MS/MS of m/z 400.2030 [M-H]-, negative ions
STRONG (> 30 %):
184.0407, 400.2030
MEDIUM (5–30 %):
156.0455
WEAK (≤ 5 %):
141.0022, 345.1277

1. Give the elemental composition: C25H27N3O2
2. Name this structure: 3-(2-{7-benzyl-2,7-diazaspiro[4.4]nonan-2-yl}-2-oxoethyl)-1,2-dihydroquinolin-2-one
3. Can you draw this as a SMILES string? O=C(Cc1cc2ccccc2[nH]c1=O)N1CCC2(CCN(Cc3ccccc3)C2)C1
4. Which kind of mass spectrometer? Bruker timsTOF Pro 2
5. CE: 20/40/60 eV combined
6. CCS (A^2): 195.7
